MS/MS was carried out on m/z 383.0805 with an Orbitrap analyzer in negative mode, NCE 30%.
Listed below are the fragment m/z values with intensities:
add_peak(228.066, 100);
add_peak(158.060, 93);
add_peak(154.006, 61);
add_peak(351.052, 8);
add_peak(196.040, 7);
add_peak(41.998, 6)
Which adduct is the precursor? [M-H]-
neutral_monoisotopic_mass: 384.0877
Which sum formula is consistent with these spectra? C20H17ClN2O4
Which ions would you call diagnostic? 41.998 = cyanate
Annotated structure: COC(=O)C(Cc1cc(=O)[nH]c2ccccc12)NC(=O)c1ccc(Cl)cc1
Exam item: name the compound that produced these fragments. Rebamipide methyl ester
